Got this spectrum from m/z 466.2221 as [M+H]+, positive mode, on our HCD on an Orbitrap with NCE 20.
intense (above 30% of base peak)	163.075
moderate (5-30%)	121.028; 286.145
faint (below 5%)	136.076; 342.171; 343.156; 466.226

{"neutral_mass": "465.2151", "fragments": "286.145 C17H20NO3+, 163.075 C10H11O2+, 121.028 C7H5O2+", "formula": "C27H31NO6", "smiles": "COc1ccc(OCC(O)CN(C(=O)c2ccc(OC(C)C)cc2)c2ccc(OC)cc2)cc1"}
